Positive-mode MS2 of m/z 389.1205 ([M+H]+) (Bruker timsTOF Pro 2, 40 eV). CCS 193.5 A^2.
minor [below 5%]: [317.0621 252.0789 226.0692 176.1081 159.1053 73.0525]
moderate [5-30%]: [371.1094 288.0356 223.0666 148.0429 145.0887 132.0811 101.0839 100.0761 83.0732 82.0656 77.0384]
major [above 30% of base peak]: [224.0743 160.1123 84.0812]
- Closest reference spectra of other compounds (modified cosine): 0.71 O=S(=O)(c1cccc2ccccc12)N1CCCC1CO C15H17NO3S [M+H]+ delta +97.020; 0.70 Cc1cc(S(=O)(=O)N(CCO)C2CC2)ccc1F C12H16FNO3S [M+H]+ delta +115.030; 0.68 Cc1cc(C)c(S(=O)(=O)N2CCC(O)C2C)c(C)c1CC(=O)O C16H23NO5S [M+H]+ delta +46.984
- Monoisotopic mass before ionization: 388.1127
- Formula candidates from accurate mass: C16H24N2O5S2 (+1.4 ppm), C12H23F2N4O4PS (-3.5 ppm), C19H18ClFN4O2 (+7.7 ppm); 163 CHNOPSFCl formulas within 10 ppm
- From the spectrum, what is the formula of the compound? C16H24N2O5S2
- Precursor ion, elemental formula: C16H25N2O5S2+
- Which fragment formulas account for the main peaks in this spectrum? 288.0356 C11H14NO4S2+; 224.0743 C11H14NO2S+; 84.0812 C5H10N+
- Give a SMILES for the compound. O=S(=O)(c1ccc(S(=O)(=O)N2CCC(CO)C2)cc1)N1CCCCC1
